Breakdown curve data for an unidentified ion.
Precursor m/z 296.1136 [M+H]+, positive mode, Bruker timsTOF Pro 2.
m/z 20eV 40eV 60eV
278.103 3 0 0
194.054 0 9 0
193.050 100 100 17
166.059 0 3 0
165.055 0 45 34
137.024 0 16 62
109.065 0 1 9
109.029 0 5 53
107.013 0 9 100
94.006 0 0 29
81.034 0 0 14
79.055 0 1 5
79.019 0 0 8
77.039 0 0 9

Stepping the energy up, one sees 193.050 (C10H9O4+) lose its lead to 107.013 (C6H3O2+).
1. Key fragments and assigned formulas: 193.050 C10H9O4+; 165.055 C9H9O3+; 137.024 C7H5O3+; 109.029 C6H5O2+; 107.013 C6H3O2+; 94.006 C5H2O2+
2. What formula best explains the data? C14H17NO6
3. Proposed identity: 3-[(8-methoxy-2,3-dihydro-1,4-benzodioxin-6-yl)formamido]-2-methylpropanoic acid
4. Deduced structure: COc1cc(C(=O)NCC(C)C(=O)O)cc2c1OCCO2
